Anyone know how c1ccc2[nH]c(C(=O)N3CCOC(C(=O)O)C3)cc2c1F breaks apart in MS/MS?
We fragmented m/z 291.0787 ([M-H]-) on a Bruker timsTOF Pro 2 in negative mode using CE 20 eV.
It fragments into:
mz: [291.079, 203.063, 178.031, 247.089, 134.041, 87.009, 221.073]
ab: [100, 78, 26, 16, 13, 9, 3]
annotation: ["C14H12FN2O4-", "C11H8FN2O-", null, "C13H12FN2O2-", "C8H5FN-", "C3H3O3-", "C11H10FN2O2-"]
